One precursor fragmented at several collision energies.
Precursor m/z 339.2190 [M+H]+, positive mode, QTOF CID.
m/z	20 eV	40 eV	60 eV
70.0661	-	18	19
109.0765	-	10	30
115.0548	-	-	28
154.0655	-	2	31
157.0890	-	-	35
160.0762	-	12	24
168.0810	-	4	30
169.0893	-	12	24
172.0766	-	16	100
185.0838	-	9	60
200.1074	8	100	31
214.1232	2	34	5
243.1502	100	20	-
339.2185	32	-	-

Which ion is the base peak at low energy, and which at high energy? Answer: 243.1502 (C15H19N2O+) and 172.0766 (C11H10NO+), respectively.
FRAGMENTS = 243.1502 C15H19N2O+, 214.1232 C14H16NO+, 200.1074 C13H14NO+, 172.0766 C11H10NO+, 169.0893 C12H11N+, 168.0810 C12H10N+, 160.0762 C10H10NO+, 157.0890 C11H11N+
FORMULA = C20H26N4O
SMILES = COc1ccc2[nH]cc(C3CCN(CCc4ccnn4C)CC3)c2c1
